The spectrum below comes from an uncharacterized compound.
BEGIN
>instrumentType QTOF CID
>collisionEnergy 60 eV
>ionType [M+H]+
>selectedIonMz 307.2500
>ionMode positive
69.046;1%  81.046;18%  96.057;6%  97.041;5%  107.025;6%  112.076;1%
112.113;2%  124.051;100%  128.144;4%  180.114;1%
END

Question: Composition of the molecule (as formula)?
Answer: C17H30N4O
Question: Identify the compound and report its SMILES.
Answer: Cc1c(NC(=O)N2CCCC(C)(C)CC2)cnn1CC(C)C
